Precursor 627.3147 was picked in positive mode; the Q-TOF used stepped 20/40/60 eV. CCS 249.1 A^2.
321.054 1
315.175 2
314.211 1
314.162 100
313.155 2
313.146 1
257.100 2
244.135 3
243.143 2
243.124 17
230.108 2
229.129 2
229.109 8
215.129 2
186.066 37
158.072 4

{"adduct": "[2M+H]+", "formula": "C16H19N5O2", "fragments": "314.162 C16H20N5O2+, 243.124 C13H15N4O+, 186.066 C10H8N3O+", "groups": "amide; lactam; benzene ring; piperazine", "name": "1,3-dimethyl-4-[4-(1-methyl-1H-1,2,4-triazol-3-yl)benzoyl]piperazin-2-one", "smiles": "CC1C(=O)N(C)CCN1C(=O)c1ccc(-c2ncn(C)n2)cc1"}
